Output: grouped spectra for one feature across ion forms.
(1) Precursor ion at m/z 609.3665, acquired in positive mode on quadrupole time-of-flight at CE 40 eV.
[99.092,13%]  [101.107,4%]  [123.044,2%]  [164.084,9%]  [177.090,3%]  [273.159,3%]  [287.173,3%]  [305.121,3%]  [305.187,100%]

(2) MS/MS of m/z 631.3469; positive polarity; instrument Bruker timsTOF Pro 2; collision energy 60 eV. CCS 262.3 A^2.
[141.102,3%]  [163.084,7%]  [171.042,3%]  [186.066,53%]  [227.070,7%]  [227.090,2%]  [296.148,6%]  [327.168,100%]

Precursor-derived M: 304.1796 from 609.3665 as [2M+H]+; 304.1788 from 631.3469 as [2M+Na]+.
Which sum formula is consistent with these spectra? C17H24N2O3. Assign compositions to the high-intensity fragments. from the [2M+Na]+ precursor, 327.168 C17H24N2NaO3+; 227.070 C14H11O3+; 171.042 C9H8NaO2+; 163.084 C7H12N2NaO+. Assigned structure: CC=Cc1ccc(OCC(=O)N2CCNCC2C)c(OC)c1.
